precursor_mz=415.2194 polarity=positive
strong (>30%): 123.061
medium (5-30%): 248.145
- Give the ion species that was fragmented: [M+H]+
- Empirical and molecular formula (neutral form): C24H28F2N2O2
- Structure, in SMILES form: Cc1cc(CNC(=O)C2CCC(C(=O)NCc3ccc(F)c(C)c3)CC2)ccc1F
- Instrument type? Bruker timsTOF Pro 2
- CE: 40 eV
- CCS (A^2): 213.9
